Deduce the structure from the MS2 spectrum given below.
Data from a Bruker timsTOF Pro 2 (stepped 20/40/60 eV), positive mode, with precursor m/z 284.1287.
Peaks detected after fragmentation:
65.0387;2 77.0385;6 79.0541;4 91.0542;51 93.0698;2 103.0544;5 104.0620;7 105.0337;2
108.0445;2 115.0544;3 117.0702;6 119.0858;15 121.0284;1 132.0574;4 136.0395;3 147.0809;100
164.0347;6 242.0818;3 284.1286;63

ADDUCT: [M+H]+
FORMULA: C17H17NO3
SMILES: CC(C)c1ccc(C(=O)Nc2ccc(C(=O)O)cc2)cc1
